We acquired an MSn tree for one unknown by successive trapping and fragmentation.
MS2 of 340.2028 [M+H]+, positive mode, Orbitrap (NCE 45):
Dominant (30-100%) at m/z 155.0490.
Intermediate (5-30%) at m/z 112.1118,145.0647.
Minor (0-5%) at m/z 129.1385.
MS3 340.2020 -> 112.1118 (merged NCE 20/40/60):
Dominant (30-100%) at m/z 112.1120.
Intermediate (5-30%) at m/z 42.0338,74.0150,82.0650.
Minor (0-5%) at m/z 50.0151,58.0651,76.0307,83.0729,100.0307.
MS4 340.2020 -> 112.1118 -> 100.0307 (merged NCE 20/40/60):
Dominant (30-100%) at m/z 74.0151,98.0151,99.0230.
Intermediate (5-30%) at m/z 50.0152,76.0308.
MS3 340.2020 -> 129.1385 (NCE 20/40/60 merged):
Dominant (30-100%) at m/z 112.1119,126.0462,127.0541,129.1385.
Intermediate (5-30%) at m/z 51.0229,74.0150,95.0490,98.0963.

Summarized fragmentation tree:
C20H26N3O2+ -(C13H12N2O2)-> C7H14N+
C20H26N3O2+ -(C13H9NO2)-> C7H17N2+
Q: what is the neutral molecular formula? C20H25N3O2
What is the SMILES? O=C(CNC(=O)c1ccc2ccccc2c1)NCC1CCN(C)CC1
